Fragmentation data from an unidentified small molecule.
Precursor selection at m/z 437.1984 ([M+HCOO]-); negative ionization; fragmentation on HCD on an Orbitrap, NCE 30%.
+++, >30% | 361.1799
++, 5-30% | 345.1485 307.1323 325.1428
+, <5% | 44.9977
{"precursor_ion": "C23H30FO7-", "formula": "C22H29FO5", "class": "Lipids and lipid-like molecules > Steroids and steroid derivatives > Hydroxysteroids", "groups": "ketone; alcohol; steroid-type tetracycle", "smiles": "CC1CC2C3CCC4=CC(=O)C=CC4(C)C3(F)C(O)CC2(C)C1(O)C(=O)CO"}
